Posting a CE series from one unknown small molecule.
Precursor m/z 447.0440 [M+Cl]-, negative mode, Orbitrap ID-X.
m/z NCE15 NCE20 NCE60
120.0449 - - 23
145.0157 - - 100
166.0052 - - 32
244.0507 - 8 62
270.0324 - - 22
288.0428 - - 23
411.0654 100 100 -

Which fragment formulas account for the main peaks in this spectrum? 411.0654 C22H17Cl2N2O2-; 270.0324 C15H9ClNO2-; 120.0449 C7H6NO-
Suggest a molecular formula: C22H18Cl2N2O2
State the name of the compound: N~1~,N~2~-bis(4-chlorobenzyl)phthalamide
Best-matching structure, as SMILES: O=C(NCc1ccc(Cl)cc1)c1ccccc1C(=O)NCc1ccc(Cl)cc1
